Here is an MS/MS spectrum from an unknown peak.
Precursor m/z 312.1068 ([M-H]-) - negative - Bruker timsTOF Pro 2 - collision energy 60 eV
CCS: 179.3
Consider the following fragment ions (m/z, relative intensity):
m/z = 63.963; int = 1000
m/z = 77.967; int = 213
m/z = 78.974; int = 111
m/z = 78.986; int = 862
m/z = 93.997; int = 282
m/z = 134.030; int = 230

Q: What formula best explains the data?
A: C18H19NO2S
Q: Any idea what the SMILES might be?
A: c1cccc2c1C1c3ccccc3C2CC1CNS(C)(=O)=O
